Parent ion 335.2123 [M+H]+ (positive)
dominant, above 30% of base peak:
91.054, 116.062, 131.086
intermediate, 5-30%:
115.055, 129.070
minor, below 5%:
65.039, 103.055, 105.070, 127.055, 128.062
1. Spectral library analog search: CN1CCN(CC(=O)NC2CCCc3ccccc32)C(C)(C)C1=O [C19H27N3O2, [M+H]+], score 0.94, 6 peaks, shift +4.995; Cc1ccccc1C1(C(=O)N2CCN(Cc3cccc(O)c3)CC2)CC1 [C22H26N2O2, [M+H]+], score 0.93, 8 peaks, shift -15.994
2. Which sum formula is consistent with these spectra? C22H26N2O
3. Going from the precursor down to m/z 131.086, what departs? C12H16N2O
4. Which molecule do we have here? 1-benzyl-4-({[(2,3-dihydro-1H-inden-5-yl)methyl]amino}methyl)pyrrolidin-2-one
5. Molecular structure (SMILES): O=C1CC(CNCc2ccc3c(c2)CCC3)CN1Cc1ccccc1
6. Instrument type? Bruker timsTOF Pro 2
7. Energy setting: 60 eV
8. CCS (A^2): 180.8
